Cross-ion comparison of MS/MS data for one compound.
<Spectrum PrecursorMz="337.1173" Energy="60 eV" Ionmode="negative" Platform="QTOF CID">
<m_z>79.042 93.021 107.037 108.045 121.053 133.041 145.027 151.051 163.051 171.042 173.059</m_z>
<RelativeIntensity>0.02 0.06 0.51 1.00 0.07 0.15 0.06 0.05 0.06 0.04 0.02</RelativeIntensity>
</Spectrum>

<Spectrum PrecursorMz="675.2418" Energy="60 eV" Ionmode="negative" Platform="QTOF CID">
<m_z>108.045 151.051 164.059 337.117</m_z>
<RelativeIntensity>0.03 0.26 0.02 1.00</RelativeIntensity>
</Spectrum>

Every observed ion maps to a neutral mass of 338.1246 from 337.1173 as [M-H]-, 338.1245 from 675.2418 as [2M-H]-.
Elemental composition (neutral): C17H17F3N2O2
Top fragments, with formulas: from the [2M-H]- precursor, 337.117 C17H16F3N2O2-; 151.051 C7H7N2O2-
Please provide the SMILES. Cc1cc(=O)c(C(=O)NCC(C)c2cccc(C(F)(F)F)c2)c[nH]1
